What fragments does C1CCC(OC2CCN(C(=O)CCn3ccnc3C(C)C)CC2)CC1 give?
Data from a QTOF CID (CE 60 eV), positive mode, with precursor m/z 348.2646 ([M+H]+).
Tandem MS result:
# s (>30%)
84.081
# m (5-30%)
238.182, 156.102, 138.092, 128.108, 128.071, 126.091, 83.086, 82.065
# w (<5%)
111.092, 110.098, 96.081
